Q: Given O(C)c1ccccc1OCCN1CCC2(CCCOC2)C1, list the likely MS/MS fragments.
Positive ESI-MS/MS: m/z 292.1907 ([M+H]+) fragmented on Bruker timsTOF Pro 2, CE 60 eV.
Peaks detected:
121.0292 <156> [C7H5O2+]
112.0767 <67> [C6H10NO+]
111.0804 <123> [C7H11O+]
109.0658 <198> [C7H9O+]
108.0815 <75> [C7H10N+]
96.0814 <204> [C6H10N+]
95.0499 <124> [C6H7O+]
93.0701 <163> [C7H9+]
91.0549 <367> [C7H7+]
83.0506 <70> [C5H7O+]
82.0660 <999> [C5H8N+]
81.0706 <105> [C6H9+]
80.0501 <152> [C5H6N+]
79.0548 <127> [C6H7+]
77.0393 <567> [C6H5+]
67.0548 <100> [C5H7+]
